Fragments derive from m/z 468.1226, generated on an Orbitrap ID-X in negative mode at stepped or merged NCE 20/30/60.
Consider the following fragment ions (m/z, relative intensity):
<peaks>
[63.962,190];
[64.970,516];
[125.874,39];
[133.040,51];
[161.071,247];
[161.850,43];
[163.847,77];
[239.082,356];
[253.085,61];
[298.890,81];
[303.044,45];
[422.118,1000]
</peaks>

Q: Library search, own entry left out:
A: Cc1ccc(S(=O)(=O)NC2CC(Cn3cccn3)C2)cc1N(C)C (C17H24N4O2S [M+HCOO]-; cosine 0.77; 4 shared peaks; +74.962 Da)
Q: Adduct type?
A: [M+HCOO]-
Q: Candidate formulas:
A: C17H21F4N3O3S (+1.0 ppm), C22H21N3O4S (-2.1 ppm), C14H20ClF2N7O4 (+2.5 ppm), C17H24F3N3O2S2 (-4.3 ppm); 103 CHNOPSFCl formulas within 5 ppm
Q: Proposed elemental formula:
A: C22H21N3O4S
Q: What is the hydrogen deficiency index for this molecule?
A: 14
Q: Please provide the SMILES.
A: CCN1C(=O)c2cc(S(=O)(=O)NCc3cccc(C)c3)ccc2Oc2cccnc21
